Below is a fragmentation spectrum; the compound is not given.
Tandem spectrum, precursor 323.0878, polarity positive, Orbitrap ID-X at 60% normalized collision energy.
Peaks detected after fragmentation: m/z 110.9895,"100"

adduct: [M+H]+
formula: C15H18N2O2S2
smiles: O=C(NCC(c1ccoc1)N1CCSCC1)c1ccsc1
